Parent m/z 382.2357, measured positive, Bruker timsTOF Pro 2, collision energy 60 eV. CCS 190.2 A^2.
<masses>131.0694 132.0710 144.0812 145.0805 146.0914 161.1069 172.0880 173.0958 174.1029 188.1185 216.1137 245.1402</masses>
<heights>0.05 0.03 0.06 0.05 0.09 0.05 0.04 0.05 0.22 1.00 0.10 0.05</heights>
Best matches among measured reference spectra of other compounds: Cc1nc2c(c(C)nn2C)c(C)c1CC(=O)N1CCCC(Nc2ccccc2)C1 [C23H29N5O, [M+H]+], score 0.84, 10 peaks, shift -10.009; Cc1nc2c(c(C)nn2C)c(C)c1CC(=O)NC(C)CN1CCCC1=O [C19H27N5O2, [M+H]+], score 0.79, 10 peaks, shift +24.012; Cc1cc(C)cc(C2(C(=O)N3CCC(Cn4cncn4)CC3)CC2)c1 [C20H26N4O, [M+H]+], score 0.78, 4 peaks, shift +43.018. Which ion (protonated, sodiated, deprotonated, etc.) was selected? [M+H]+. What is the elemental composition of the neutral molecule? C20H27N7O. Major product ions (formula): 216.1137 C12H14N3O+; 188.1185 C11H14N3+; 174.1029 C10H12N3+. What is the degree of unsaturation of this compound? 11. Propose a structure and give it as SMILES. C1(Cn2ccnn2)CCCN(C(=O)Cc2c(C)nc3c(c(C)nn3C)c2C)C1.
